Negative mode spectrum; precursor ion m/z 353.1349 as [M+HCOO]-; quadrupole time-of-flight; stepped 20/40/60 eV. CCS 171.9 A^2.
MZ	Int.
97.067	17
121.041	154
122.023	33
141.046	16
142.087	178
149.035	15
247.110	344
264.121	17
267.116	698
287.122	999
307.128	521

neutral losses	CH2O2 (formic acid from the adduct) to 307.128
formula	C13H19F3N2O3
smiles	NC(=O)C1CN(C(=O)C2(O)CCCCC2)CC1C(F)(F)F
